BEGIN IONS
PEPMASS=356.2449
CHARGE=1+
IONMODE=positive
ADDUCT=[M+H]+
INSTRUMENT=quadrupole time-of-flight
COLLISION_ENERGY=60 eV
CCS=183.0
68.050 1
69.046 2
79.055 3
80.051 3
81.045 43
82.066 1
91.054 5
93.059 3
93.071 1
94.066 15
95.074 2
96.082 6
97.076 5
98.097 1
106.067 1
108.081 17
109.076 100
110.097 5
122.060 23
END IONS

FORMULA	C20H29N5O
SMILES	CCn1ccnc1CN(Cc1nc(C)ccc1O)C1CC12CCNCC2
NAME	2-[({6-azaspiro[2.5]octan-1-yl}[(1-ethyl-1H-imidazol-2-yl)methyl]amino)methyl]-6-methylpyridin-3-ol
